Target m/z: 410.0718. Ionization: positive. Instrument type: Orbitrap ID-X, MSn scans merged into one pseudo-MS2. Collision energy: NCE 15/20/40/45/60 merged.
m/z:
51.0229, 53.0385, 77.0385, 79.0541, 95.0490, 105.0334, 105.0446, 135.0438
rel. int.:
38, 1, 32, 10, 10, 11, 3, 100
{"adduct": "[M+H]+", "formula": "C18H19NO6S2", "diagnostic_ions": "135.0438 = methylenedioxybenzyl or methoxybenzoyl; 77.0385 = phenyl", "smiles": "O=S1(=O)CC(NCc2ccc3c(c2)OCO3)C(S(=O)(=O)c2ccccc2)C1"}
